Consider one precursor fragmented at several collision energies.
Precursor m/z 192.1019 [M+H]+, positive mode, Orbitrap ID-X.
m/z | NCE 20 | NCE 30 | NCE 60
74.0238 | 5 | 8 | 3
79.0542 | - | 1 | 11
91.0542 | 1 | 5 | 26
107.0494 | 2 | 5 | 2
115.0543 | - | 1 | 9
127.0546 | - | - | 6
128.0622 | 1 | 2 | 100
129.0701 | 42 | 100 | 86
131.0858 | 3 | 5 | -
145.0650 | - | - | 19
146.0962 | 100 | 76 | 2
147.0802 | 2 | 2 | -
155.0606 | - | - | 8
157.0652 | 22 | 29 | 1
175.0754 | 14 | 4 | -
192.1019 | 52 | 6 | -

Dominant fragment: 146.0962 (C10H12N+) at low energy, 128.0622 (C10H8+) at high energy.
{"formula": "C11H13NO2", "smiles": "O=C(O)C1CCC(c2ccccc2)N1"}
